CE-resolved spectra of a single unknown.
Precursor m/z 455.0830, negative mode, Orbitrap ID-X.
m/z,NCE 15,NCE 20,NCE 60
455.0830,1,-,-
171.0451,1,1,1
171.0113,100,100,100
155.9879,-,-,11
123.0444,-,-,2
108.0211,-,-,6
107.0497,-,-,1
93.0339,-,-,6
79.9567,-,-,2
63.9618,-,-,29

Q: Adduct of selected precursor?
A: [M-H]-
Q: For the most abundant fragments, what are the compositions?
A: 63.9618 O2S-
Q: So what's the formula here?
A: C23H21ClN2O4S
Q: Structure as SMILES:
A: S(=O)(=O)(c1ccc(OC)cc1)N1CCCc2cc(NC(=O)c3ccccc3Cl)ccc21
